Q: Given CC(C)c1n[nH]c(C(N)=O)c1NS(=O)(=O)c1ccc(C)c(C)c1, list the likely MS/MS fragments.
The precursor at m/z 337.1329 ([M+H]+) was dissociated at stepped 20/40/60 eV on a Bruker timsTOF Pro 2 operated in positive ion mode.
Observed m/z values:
98.0840 = 5, 105.0703 = 18 [C8H9+], 123.0435 = 6, 124.0873 = 10 [C6H10N3+], 133.0652 = 34, 136.0510 = 64 [C6H6N3O+], 151.0744 = 5, 151.0983 = 7 [C7H11N4+], 152.0817 = 9 [C7H10N3O+], 153.0372 = 10 [C8H9OS+],
153.0778 = 45 [C6H9N4O+], 168.1010 = 100, 256.1442 = 6, 320.1067 = 60 [C15H18N3O3S+], 322.1048 = 5, 337.1332 = 10 [C15H21N4O3S+]
